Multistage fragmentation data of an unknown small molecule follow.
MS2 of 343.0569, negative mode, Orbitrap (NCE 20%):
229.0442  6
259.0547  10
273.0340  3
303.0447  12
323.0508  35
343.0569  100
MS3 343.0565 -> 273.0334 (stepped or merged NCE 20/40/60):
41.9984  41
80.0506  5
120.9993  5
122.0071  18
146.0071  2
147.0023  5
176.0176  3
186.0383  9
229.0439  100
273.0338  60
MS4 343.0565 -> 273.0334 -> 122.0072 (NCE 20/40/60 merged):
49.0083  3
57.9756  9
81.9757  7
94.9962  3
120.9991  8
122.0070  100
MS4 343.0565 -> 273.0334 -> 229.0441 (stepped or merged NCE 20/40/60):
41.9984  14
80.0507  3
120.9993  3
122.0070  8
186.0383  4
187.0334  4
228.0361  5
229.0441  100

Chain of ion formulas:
C14H13F2N2O4S- -(CH4F2O)-> C13H9N2O3S- -(C7H5NO3)-> C6H4NS-
C14H13F2N2O4S- -(CH4F2O)-> C13H9N2O3S- -(CO2)-> C12H9N2OS-
- How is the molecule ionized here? [M-H]-
- Proposed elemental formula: C14H14F2N2O4S
- In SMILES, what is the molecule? O=C(NC1CCOCCC1(F)F)c1cc2sc(C(=O)O)cc2[nH]1
